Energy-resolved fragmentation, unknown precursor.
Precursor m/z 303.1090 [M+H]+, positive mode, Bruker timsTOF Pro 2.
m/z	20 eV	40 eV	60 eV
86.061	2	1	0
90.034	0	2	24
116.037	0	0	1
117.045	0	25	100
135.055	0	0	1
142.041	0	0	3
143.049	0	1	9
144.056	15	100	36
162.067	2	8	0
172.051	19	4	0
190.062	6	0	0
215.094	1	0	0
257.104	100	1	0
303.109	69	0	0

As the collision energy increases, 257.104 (C13H13N4O2+) gives way to 117.045 (C7H5N2+) as the dominant ion.
{"fragments": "257.104 C13H13N4O2+; 172.051 C9H6N3O+; 144.056 C8H6N3+; 117.045 C7H5N2+; 90.034 C6H4N+", "formula": "C14H14N4O4", "name": "4-[6-(1H-pyrazol-1-yl)pyridine-2-carbonyl]morpholine-2-carboxylic acid", "smiles": "O=C(O)C1CN(C(=O)c2cccc(-n3cccn3)n2)CCO1"}
